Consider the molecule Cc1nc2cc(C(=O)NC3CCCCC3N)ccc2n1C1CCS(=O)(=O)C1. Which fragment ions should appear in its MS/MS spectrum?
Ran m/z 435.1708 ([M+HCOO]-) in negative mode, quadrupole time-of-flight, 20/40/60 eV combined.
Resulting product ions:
• 131.056 — 2
• 131.060 — 5 = C8H7N2-
• 271.157 — 100 = C15H19N4O-
• 389.165 — 13 = C19H25N4O3S-
• 435.172 — 9
Ion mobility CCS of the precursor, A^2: 215.2
